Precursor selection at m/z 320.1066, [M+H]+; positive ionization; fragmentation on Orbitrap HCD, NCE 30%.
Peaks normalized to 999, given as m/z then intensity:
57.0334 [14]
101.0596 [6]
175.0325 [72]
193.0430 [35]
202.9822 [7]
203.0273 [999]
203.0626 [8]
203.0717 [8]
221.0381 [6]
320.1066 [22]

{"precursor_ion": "C15H18N3O3S+", "fragments": "203.0273 C10H7N2OS+, 175.0325 C9H7N2S+", "formula": "C15H17N3O3S", "rdbe": "9", "groups": "amide, aniline nitrogen, benzene ring, thiazole", "smiles": "O=C(NCC1COCCO1)c1cccc(Nc2nccs2)c1"}
